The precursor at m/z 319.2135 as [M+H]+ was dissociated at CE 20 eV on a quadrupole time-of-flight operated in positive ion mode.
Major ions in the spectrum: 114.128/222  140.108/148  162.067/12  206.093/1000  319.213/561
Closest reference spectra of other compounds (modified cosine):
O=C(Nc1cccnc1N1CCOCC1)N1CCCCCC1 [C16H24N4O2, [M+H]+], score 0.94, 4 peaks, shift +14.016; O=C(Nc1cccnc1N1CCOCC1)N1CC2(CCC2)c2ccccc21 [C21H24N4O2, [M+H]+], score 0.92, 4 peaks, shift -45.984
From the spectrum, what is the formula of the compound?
C17H26N4O2
Major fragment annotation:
206.093 C10H12N3O2+, 140.108 C8H14NO+, 114.128 C7H16N+
Canonical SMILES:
c1ccc(NC(=O)N2CCCCCCC2)c(N2CCOCC2)n1
